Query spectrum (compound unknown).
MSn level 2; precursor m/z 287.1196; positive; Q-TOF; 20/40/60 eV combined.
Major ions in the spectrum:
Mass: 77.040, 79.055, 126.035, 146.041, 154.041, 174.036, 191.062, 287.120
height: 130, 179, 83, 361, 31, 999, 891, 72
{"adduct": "[M+H]+", "formula": "C16H15FN2O2", "smiles": "O=C(NC1C=CC(CO)C1)c1cc(F)cc2cccnc12"}
